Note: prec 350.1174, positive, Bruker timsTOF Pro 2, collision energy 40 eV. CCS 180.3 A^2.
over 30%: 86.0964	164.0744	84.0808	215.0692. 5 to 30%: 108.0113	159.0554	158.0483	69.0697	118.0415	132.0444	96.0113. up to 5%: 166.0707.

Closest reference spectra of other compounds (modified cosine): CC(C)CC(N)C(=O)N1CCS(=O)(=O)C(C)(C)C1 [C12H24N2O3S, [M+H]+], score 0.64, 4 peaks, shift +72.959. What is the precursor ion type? [M+H]+. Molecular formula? C16H19N3O4S. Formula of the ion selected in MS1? C16H20N3O4S+. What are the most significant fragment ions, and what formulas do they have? 164.0744 C6H14NO2S+, 159.0554 C9H7N2O+, 108.0113 C2H6NO2S+, 86.0964 C5H12N+, 84.0808 C5H10N+. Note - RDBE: 9. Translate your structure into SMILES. CC(C)(C)C(NS(C)(=O)=O)c1nc(-c2cc3ccccc3o2)no1. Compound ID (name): N-{1-[3-(1-benzofuran-2-yl)-1,2,4-oxadiazol-5-yl]-2,2-dimethylpropyl}methanesulfonamide.
